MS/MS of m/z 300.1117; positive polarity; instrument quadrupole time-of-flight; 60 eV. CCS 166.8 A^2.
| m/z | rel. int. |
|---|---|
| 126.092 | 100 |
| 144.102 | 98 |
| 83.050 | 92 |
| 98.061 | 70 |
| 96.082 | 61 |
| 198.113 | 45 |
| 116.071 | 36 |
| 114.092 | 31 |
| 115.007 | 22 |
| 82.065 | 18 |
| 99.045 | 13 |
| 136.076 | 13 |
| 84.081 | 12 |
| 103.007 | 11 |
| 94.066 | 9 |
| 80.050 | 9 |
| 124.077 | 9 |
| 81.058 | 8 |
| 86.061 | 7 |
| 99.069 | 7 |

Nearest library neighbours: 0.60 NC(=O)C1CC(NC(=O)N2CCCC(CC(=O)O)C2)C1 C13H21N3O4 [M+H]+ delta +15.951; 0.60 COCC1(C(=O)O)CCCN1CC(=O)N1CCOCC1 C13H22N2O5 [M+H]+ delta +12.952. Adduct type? [M+H]+. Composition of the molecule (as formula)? C13H18ClN3O3. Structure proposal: O=C(CCn1cc(Cl)cn1)N1CCOCC12CCOC2.
